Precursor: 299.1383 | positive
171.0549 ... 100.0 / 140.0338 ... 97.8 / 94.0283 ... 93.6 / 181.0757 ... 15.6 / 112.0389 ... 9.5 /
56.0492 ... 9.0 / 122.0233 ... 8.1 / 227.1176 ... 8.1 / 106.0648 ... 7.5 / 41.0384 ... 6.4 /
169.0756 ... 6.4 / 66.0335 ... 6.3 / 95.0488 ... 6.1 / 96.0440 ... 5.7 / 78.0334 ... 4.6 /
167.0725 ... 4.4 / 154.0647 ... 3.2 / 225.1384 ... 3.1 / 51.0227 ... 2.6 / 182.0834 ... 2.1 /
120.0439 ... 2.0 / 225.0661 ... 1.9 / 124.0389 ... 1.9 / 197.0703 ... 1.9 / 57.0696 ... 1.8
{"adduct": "[M+H]+", "candidate_formulas": "C17H18N2O3 (-2.4 ppm), C17H21ClF2 (+3.5 ppm), C10H23FN4OS2 (+4.3 ppm), C11H23ClN2O5 (+4.9 ppm); 16 CHNOPSFCl formulas within 5 ppm", "formula": "C17H18N2O3", "smiles": "CCCCN(C(=O)c1cccc(C(=O)O)n1)c1ccccc1", "instrument": "Orbitrap ID-X", "collision_energy": "60% (normalized)"}
